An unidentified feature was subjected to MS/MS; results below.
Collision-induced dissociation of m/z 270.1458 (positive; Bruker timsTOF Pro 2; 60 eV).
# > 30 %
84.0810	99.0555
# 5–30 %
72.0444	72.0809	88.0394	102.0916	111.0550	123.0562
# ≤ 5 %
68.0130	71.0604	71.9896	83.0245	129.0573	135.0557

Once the [M+H]+ adduct is accounted for, M = 270.1458 - 1.0073 = 269.1385 Da.
We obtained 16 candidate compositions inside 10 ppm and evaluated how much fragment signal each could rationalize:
C12H19N3O4 +3.6 ppm, 98%
C10H16FN7O -5.6 ppm, 99%
C12H20ClN5 -8.2 ppm, 89%
Parsimony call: C12H19N3O4 (+3.6 ppm, RDBE 5) beats C10H16FN7O, which covers the fragments equally but needs more heteroatom kinds.
My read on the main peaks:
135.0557 C7H7N2O+, loss of C5H13NO3
123.0562 C6H7N2O+, loss of C6H13NO3
111.0550 C5H7N2O+, loss of C7H13NO3
102.0916 C5H12NO+, loss of C7H8N2O3
99.0555 C4H7N2O+, loss of C8H13NO3
88.0394 C3H6NO2+, loss of C9H14N2O2
84.0810 C5H10N+, loss of C7H10N2O4
72.0809 C4H10N+, loss of C8H10N2O4
72.0444 C3H6NO+, loss of C9H14N2O3
Matched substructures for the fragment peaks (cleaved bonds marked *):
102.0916 *NC(CCC)C(*)=O
99.0555 *Nc1cc(C)on1
84.0810 *CNC(*)CCC
72.0809 *NC(*)CCC
Our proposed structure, CCCC(NCCC(=O)Nc1cc(C)on1)C(=O)O, matches the formula C12H19N3O4.
